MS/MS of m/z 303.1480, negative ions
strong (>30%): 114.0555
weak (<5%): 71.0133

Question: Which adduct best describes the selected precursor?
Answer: [M+Cl]-
Question: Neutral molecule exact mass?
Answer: 268.1787
Question: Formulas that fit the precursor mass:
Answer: C14H24N2O3 (-0.4 ppm), C7H24N8OS (-2.9 ppm), C8H25N6O2P (+3.5 ppm); 6 CHNOPSFCl formulas within 5 ppm
Question: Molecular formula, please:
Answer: C14H24N2O3
Question: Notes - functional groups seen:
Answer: carboxylic acid; urea
Question: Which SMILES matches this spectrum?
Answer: CC(NC(=O)NC1CC(C(=O)O)C1)C1CCCCC1
Question: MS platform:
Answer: Orbitrap ID-X
Question: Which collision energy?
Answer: NCE 60
